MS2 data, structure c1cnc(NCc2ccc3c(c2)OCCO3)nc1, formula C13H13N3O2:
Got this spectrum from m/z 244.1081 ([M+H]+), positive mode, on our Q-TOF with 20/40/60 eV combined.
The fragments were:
77.039 / 21 <C6H5+>, 79.029 / 7 <C4H3N2+>, 81.045 / 2 <C4H5N2+>, 91.054 / 6 <C7H7+>, 93.070 / 3 <C7H9+>, 103.054 / 2 <C8H7+>, 105.034 / 9 <C7H5O+>, 108.056 / 61 <C5H6N3+>, 121.065 / 9 <C8H9O+>, 123.044 / 23 <C7H7O2+>, 131.049 / 4 <C9H7O+>, 149.060 / 100 <C9H9O2+>
Collision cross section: 151.7
